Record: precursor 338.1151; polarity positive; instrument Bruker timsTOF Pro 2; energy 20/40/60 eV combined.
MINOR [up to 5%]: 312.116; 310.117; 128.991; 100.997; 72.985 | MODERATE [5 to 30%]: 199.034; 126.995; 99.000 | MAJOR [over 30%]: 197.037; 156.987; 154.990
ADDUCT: [M+H-NH3]+
FORMULA: C17H23ClN2O4
SMILES: COCC1(C(N)=O)CCCN1C(=O)c1ccc(OC(C)C)cc1Cl
